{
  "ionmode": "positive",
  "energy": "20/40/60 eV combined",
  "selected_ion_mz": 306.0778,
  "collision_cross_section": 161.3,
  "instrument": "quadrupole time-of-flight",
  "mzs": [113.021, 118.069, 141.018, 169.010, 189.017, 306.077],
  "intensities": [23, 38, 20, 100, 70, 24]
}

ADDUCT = [M+H]+
FORMULA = C13H14F3NO2S
SMILES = O=C(c1cccc(C(F)(F)F)c1O)N1CCCSCC1
